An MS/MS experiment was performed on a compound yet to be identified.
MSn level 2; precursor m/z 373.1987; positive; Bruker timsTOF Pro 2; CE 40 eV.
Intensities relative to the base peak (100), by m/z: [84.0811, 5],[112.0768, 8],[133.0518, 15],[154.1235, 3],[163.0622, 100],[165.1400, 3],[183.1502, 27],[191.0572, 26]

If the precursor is [M+H]+, then M = 373.1987 - 1.0073 = 372.1914 Da.
For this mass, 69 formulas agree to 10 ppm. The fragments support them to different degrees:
C18H24N6O3 +1.2 ppm, 100%
C15H25FN6O4 -1.9 ppm, 100%
C18H32N2O2S2 +2.4 ppm, 100%
Rather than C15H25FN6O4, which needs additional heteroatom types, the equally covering C18H24N6O3 is selected (+1.2 ppm, RDBE 10).
Can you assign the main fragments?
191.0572 C8H7N4O2+, loss of C10H18N2O
183.1502 C10H19N2O+, loss of C8H6N4O2
163.0622 C7H7N4O+, loss of C11H18N2O2
133.0518 C6H5N4+, loss of C12H20N2O3
112.0768 C6H10NO+, loss of C12H15N5O2
84.0811 C5H10N+, loss of C13H15N5O3; tetrahydropyridinium (piperidine type)
Substructures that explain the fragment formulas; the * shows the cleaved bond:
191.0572 *C(=O)Cn1cnc2c(cnn2C)c1=O
183.1502 *N1CCCC(C(=O)NCC2CC2)C1
163.0622 *Cn1cnc2c(cnn2C)c1=O
84.0811 *C1CCCN(*)C1
Final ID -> Cn1ncc2c(=O)n(CC(=O)N3CCCC(C(=O)NCC4CC4)C3)cnc21 | C18H24N6O3
